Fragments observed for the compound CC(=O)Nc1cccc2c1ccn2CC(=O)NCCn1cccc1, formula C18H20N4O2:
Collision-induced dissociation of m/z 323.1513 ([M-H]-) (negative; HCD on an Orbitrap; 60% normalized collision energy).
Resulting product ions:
M/Z|RelativeIntensity (%)|annotation
66.034|100.0|C4H4N-
130.053|17.6|C8H6N2-
131.061|23.1|C8H7N2-
143.061|85.8|C9H7N2-
145.076|77.9|C9H9N2-
167.060|19.4|C11H7N2-
173.071|14.9|C10H9N2O-
185.071|60.9|C11H9N2O-
